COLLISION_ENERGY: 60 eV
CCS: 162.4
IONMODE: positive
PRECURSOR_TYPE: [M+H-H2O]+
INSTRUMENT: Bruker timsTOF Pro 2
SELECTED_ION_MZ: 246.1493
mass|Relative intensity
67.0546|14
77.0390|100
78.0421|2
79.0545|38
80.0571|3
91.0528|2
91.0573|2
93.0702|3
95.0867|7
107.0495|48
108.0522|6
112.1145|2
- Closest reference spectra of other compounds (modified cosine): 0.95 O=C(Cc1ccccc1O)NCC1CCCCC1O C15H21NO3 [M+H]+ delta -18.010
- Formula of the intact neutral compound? C15H21NO3
- Can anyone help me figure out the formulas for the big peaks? 107.0495 C7H7O+, 95.0867 C7H11+, 79.0545 C6H7+, 77.0390 C6H5+, 67.0546 C5H7+
- Substructure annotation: amide; phenol; alcohol; benzene ring
- Structure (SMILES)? c1(O)ccccc1CC(=O)NCC1(O)CCCCC1
